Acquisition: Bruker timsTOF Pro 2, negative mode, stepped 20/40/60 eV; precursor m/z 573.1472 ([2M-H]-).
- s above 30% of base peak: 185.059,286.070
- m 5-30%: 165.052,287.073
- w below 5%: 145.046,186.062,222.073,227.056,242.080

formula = C13H12F3NO3
smiles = CN1C(=O)CC(C(=O)O)C1c1ccc(C(F)(F)F)cc1
